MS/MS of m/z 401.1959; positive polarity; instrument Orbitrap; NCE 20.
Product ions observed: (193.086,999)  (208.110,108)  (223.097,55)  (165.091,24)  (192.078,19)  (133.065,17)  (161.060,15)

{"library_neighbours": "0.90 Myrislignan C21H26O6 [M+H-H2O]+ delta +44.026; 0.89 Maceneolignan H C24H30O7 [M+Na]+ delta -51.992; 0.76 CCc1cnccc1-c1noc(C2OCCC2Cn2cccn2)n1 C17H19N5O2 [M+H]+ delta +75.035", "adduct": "[M+H-H2O]+", "formula": "C23H30O7", "fragments": "223.097 C12H15O4+, 208.110 C12H16O3+, 193.086 C11H13O3+", "class": "Lignans, neolignans and related compounds", "name": "2-(4-Allyl-2,6-dimethoxyphenoxy)-1-(3,4,5-trimethoxyphenyl)-1-propanol", "smiles": "C=CCc1cc(OC)c(OC(C)C(O)c2cc(OC)c(OC)c(OC)c2)c(OC)c1"}
